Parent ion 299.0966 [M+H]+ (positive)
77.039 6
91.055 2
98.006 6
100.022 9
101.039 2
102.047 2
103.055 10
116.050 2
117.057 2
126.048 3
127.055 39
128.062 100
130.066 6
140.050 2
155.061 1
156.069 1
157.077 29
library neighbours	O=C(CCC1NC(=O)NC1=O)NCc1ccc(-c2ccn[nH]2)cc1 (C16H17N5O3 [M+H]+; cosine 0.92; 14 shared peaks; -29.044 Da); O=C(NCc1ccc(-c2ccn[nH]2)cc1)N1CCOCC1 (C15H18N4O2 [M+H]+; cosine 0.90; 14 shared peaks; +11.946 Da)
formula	C15H14N4OS
smiles	Cc1ncc(C(=O)NCc2ccc(-c3ccn[nH]3)cc2)s1
name	2-methyl-N-{[4-(1H-pyrazol-5-yl)phenyl]methyl}-1,3-thiazole-5-carboxamide
instrument	Bruker timsTOF Pro 2
collision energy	60 eV
ccs	175.1
